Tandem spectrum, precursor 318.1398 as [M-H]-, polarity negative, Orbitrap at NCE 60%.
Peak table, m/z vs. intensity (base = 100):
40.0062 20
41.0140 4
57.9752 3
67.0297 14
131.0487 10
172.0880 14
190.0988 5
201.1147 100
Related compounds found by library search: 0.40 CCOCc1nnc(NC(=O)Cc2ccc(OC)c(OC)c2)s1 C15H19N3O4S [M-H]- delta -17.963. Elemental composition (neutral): C15H21N5OS. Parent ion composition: C15H20N5OS-. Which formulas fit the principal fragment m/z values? 131.0487 C7H5N3-. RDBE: 8. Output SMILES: COC(C)c1nsc(NCc2ccnc(N3CCCC3)c2)n1.
